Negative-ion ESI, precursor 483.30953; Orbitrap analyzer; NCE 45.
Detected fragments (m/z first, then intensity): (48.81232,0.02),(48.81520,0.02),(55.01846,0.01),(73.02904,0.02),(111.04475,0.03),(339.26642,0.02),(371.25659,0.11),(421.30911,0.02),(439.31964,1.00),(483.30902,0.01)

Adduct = [M-H]-
Formula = C30H44O5
Smiles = C1CC(C(CCC=C(C)C(=O)O)C(=O)O)C2(C)CCC3=C(CCC4C(C)(C)C(=O)CCC34C)C12C
Name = (24E)-3-Oxolanosta-8,24-diene-21,26-dioic acid
